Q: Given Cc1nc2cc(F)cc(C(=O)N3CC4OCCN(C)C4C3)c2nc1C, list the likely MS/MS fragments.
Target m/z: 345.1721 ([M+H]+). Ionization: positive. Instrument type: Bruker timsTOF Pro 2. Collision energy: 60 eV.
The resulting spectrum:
pic 134.0409 intensité 11
pic 148.0568 intensité 20
pic 155.0610 intensité 9
pic 160.0440 intensité 28 C9H5FN2+
pic 174.0593 intensité 11 C10H7FN2+
pic 175.0675 intensité 100 C10H8FN2+
pic 203.0642 intensité 22 C11H8FN2O+
CCS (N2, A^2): 180.2
